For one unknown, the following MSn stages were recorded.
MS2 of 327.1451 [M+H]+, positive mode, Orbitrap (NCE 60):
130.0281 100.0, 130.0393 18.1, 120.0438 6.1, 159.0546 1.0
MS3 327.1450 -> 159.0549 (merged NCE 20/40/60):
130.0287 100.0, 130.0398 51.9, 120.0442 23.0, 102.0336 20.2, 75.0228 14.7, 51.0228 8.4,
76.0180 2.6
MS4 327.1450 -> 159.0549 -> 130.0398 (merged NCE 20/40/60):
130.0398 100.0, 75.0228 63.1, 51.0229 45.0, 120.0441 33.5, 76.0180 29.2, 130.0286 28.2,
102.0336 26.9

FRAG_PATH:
C17H19N4O3+ -(C8H12N2O2)-> C9H7N2O+
Suggest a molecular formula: C17H18N4O3
Candidate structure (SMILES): c1(C(=O)N2CCCC(OCc3nc(C)no3)C2)ccc(C#N)cc1
Common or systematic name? 4-{3-[(3-METHYL-1,2,4-OXADIAZOL-5-YL)METHOXY]PIPERIDINE-1-CARBONYL}BENZONITRILE
